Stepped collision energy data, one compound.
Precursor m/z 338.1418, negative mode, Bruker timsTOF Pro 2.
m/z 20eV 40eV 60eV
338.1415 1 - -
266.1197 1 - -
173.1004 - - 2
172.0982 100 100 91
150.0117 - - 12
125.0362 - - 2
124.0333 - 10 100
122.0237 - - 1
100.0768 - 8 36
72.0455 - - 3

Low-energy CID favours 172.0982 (C8H14NO3-), whereas high-energy CID favours 124.0333 (C7H5FO-).
Which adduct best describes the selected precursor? [M-H]-
Main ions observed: 172.0982 C8H14NO3-; 124.0333 C7H5FO-; 100.0768 C5H10NO-
State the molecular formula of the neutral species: C17H22FNO5
Inferred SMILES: c1cc(CC(=O)N(CCC(=O)O)C2CCOCC2)cc(F)c1OC
Name: 3-[2-(3-fluoro-4-methoxyphenyl)-N-(oxan-4-yl)acetamido]propanoic acid
